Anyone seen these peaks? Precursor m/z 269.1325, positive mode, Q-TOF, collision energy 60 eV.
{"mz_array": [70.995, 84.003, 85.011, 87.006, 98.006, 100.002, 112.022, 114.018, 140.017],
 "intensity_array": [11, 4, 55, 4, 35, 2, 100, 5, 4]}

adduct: [M+H]+
neutral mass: 268.1245
fragments: 140.017 C6H6NOS+, 112.022 C5H6NS+, 98.006 C4H4NS+
formula: C13H20N2O2S
rdbe: 5
name: N-[(1s,3s)-3-(propan-2-yloxy)cyclobutyl]-3-(1,3-thiazol-4-yl)propanamide
smiles: CC(C)OC1CC(NC(=O)CCc2cscn2)C1
